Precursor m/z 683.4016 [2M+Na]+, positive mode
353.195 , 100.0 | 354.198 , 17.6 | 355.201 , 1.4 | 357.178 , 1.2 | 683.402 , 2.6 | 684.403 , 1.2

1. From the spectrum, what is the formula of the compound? C18H26N4O2
2. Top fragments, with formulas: 353.195 C18H26N4NaO2+
3. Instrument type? Bruker timsTOF Pro 2
4. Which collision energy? 20 eV
5. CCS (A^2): 252.9
